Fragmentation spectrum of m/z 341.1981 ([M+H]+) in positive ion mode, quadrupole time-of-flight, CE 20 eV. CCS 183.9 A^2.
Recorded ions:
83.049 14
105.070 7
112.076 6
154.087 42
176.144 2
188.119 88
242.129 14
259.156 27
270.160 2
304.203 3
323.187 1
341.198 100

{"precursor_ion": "C19H25N4O2+", "formula": "C19H24N4O2", "rdbe": "10", "groups": "amide; benzene ring; pyrazole", "name": "3-[(2-methylcyclopropyl)formamido]-N-[1-(2-phenylethyl)-1H-pyrazol-5-yl]propanamide", "smiles": "CC1CC1C(=O)NCCC(=O)Nc1ccnn1CCc1ccccc1"}
